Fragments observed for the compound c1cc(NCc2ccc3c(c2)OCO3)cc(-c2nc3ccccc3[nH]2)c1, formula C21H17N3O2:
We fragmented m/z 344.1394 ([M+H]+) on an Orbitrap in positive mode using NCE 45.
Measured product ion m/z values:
M/Z;Relative intensity;Annotation
135.0435;1.000;C8H7O2+
182.0835;0.037;
209.0943;0.273;C13H11N3+
222.1021;0.137;C14H12N3+
344.1390;0.082;C21H18N3O2+
